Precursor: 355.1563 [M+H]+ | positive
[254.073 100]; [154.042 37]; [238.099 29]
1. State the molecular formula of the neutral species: C21H23ClN2O
2. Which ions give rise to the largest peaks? 254.073 C16H13ClN+; 238.099 C13H17ClNO+; 154.042 C8H9ClN+
3. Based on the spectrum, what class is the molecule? Indoles and derivatives / Indoles
4. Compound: N-[2-(2-chlorophenyl)-2-(1H-indol-3-yl)ethyl]-3-methylbutanamide
5. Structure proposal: c1ccc(C(CNC(=O)CC(C)C)c2c[nH]c3ccccc23)c(Cl)c1
6. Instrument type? Orbitrap ID-X
7. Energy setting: 20% (normalized)
